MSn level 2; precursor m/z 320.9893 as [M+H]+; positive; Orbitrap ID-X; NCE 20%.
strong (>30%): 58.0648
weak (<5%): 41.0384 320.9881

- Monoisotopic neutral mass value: 319.9822
- Which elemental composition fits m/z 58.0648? C3H8N+
- Loss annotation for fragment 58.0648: C7H3FINO
- Give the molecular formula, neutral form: C10H10FIN2O
- Which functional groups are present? urea; benzene ring; aryl fluoride
- SMILES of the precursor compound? O=C(Nc1ccc(I)cc1F)NC1CC1
- What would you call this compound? 1-Cyclopropyl-3-(2-fluoro-4-iodophenyl)urea
